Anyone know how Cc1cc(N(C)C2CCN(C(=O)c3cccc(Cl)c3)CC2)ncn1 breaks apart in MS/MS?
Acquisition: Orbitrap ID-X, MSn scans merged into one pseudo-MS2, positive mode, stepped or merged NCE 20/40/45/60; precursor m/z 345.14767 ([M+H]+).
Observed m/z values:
30-100%: 75.02282 [C6H3+],138.99436 [C7H4ClO+],124.08673 [C6H10N3+],345.14690 [C18H22ClN4O+],139.00559,74.01504 [C6H2+],80.04930 [C5H6N+],129.01003.
